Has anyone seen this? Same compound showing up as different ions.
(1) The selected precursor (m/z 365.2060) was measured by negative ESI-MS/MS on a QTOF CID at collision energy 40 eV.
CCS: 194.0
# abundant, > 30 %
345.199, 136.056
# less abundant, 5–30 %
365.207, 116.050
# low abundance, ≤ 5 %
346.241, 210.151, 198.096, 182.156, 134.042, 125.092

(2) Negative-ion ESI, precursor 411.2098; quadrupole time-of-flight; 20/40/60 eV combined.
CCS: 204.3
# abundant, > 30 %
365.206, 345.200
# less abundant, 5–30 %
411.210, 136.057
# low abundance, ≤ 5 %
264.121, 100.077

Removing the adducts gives 366.2133 from 365.2060 as [M-H]-, 366.2116 from 411.2098 as [M+HCOO]-.
{"formula": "C20H28F2N2O2", "fragments": "from the [M+HCOO]- precursor, 365.206 C20H27F2N2O2-, 264.121 C15H16F2NO-, 136.057 C8H7FN-", "smiles": "FC(F)c1ccc(CNC(=O)C2CCC(NC(=O)C(C)(C)C)CC2)cc1"}
